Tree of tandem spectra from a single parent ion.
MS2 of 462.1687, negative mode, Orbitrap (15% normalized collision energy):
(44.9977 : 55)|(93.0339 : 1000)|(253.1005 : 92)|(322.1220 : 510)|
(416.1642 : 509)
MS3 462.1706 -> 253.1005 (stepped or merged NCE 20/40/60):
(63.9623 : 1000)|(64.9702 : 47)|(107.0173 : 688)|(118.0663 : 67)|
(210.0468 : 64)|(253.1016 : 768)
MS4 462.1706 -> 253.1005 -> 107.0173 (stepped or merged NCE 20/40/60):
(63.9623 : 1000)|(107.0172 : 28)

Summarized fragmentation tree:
C22H28N3O6S- -(C10H11NO4)-> C12H17N2O2S- -(C9H10N2)-> C3H7O2S-
Identify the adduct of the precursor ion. [M+HCOO]-
What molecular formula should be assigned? C21H27N3O4S
Write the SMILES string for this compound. CCCS(=O)(=O)N1CCc2ccc(NC(=O)NCCOc3ccccc3)cc2C1
